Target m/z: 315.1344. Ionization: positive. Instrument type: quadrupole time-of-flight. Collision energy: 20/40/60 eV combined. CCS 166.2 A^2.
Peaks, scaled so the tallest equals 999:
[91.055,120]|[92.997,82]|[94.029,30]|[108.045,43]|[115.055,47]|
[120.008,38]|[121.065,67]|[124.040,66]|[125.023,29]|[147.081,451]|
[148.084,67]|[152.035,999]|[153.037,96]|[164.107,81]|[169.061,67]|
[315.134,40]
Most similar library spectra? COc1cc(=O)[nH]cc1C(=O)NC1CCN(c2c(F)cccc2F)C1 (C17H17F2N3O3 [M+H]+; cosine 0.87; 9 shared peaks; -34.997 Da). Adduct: [M+H]+. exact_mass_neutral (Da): 314.1267. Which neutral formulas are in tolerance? C17H18N2O4 (+1.5 ppm), C18H19FN2S (+5.8 ppm), C13H24ClFO5 (-8.0 ppm); 47 CHNOPSFCl formulas within 10 ppm. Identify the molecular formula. C17H18N2O4. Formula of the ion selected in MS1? C17H19N2O4+. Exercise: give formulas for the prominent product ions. 152.035 C7H6NO3+, 147.081 C10H11O+, 91.055 C7H7+. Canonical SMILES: COc1cccc(C2CC2NC(=O)c2c[nH]c(=O)cc2OC)c1.
